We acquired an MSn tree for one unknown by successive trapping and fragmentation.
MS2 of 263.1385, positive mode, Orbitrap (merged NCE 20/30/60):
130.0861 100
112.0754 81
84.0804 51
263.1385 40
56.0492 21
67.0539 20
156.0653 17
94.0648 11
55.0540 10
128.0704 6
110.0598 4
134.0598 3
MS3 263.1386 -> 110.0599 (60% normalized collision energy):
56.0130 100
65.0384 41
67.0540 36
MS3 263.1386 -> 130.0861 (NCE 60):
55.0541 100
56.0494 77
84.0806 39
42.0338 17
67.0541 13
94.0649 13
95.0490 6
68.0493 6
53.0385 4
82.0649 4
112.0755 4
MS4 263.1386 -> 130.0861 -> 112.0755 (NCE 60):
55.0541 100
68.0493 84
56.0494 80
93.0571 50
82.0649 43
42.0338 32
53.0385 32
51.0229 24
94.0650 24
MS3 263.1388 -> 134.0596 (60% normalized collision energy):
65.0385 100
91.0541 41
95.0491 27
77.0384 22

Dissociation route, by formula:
C14H19N2O3+ -(C8H11NO2)-> C6H8NO+
C14H19N2O3+ -(C8H7NO)-> C6H12NO2+ -(H2O)-> C6H10NO+
C14H19N2O3+ -(C6H11NO2)-> C8H8NO+
Q: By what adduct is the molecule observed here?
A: [M+H]+
Q: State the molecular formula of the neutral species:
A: C14H18N2O3
Q: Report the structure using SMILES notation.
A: Cc1cccc(NC(=O)N2CCC(C(=O)O)CC2)c1
